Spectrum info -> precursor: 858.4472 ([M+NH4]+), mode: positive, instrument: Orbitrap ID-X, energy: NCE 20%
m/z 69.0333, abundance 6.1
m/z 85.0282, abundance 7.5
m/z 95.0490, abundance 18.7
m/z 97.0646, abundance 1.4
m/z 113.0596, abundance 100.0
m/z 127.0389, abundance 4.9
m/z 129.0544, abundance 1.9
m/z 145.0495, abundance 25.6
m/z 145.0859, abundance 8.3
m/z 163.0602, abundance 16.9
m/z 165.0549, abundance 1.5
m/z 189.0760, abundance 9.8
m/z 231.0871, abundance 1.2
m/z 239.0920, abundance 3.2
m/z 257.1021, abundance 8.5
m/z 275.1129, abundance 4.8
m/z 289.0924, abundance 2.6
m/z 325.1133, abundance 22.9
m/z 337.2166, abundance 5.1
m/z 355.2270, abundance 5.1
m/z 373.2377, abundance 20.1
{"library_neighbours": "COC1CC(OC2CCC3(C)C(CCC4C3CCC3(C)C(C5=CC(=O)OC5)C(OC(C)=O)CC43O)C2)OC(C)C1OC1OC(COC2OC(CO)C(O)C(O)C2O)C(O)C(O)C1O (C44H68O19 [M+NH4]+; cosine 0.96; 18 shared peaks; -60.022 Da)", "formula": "C42H64O17", "class": "Steroidal glycosides", "smiles": "COC1CC(OC2CCC3(C)C(=CCC4C3CCC3(C)C(C5=CC(=O)OC5)CCC43O)C2)OC(C)C1OC1OC(COC2OC(CO)C(O)C(O)C2O)C(O)C(O)C1O"}
